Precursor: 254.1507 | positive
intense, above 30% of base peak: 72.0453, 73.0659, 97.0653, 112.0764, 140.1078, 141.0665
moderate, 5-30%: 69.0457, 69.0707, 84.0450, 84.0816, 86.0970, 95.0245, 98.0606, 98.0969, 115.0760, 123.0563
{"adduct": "[M+H]+", "candidate_formulas": "C12H19N3O3 (+3.1 ppm), C10H24NO4P (-3.4 ppm), C10H21F2N3S (+3.9 ppm), C7H20ClN7O (+6.5 ppm); 8 CHNOPSFCl formulas within 10 ppm", "formula": "C12H19N3O3", "smiles": "CCC(C)C(NC(=O)CCn1ccnc1)C(=O)O", "instrument": "Bruker timsTOF Pro 2", "collision_energy": "40 eV", "ccs": "159.9"}
